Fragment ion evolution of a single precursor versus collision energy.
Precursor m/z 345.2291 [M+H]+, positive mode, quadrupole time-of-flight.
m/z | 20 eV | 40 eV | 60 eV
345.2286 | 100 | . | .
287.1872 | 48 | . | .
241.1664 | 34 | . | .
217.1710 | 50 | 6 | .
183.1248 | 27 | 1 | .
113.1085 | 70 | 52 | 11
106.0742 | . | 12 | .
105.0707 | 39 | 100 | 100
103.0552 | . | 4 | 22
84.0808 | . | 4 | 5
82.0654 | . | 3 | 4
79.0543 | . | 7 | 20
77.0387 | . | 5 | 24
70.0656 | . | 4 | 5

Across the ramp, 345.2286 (C19H29N4O2+) is the base peak at the low end and 105.0707 (C8H9+) at the high end.
FORMULA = C19H28N4O2
SMILES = COC(C)c1noc(CN2CCCN(C(C)c3ccccc3)CC2)n1
